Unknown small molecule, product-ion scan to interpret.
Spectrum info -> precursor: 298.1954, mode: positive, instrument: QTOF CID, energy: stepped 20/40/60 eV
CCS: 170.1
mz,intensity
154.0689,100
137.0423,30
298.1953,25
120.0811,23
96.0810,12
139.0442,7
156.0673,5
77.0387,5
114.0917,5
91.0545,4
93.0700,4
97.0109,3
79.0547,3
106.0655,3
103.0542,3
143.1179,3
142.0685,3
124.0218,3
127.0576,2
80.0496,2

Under [M+H]+, neutral M equals 298.1954 - 1.0073 = 297.1881 Da.
How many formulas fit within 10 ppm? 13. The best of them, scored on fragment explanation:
C15H27N3OS +2.2 ppm, 94%
C17H25F2NO -7.7 ppm, 29%
C15H24FN3O2 +9.7 ppm, 30%
Since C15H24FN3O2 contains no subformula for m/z 154.0689, and C15H27N3OS yields C8H12NS+, the latter is preferred.
Scoring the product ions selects C15H27N3OS (mass error +2.2 ppm, RDBE 4).
MS2 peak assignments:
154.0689 C8H12NS+, loss of C7H16N2O
139.0442 C7H9NS+, loss of C8H19N2O
137.0423 C8H9S+, loss of C7H19N3O
114.0917 C6H12NO+, loss of C9H16N2S
96.0810 C6H10N+, loss of C9H18N2OS
93.0700 C7H9+, loss of C8H19N3OS
79.0547 C6H7+, loss of C9H21N3OS
Fragment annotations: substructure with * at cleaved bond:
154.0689 *Cc1cnc(C(C)(C)C)s1
139.0442 *c1cnc(C(C)(C)C)s1
114.0917 *C1CN(CC)CCO1
Compound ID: [(2-tert-butyl-1,3-thiazol-5-yl)methyl][(4-ethylmorpholin-2-yl)methyl]amine; molecular formula C15H27N3OS; SMILES CCN1CCOC(CNCc2cnc(C(C)(C)C)s2)C1
